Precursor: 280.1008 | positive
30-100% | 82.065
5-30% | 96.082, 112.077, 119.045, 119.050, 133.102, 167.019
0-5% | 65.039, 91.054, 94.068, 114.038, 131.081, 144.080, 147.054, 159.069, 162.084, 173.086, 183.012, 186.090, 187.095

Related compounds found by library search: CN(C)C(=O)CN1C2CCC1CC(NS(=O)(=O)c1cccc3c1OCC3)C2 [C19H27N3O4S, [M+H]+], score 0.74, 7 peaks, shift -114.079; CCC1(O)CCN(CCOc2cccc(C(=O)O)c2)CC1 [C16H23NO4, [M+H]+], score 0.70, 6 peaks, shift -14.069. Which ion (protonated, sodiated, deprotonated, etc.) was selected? [M+H]+. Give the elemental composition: C14H17NO3S. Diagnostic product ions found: 91.054 = benzyl/tropylium. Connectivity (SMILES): C#CC(C)(C)N(C)S(=O)(=O)c1ccc2c(c1)CCO2. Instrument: Bruker timsTOF Pro 2. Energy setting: 40 eV. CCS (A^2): 164.3.
